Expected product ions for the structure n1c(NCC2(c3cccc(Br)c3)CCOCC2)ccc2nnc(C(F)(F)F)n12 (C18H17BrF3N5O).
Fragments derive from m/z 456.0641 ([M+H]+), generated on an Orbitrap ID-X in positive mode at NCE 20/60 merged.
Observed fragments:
# | m/z | norm. int.
1 | 129.0694 | 10
2 | 141.0255 | 5
3 | 168.9643 | 17
4 | 184.0425 | 9
5 | 187.0422 | 23
6 | 189.0379 | 100
7 | 204.0488 | 29
8 | 456.0637 | 22
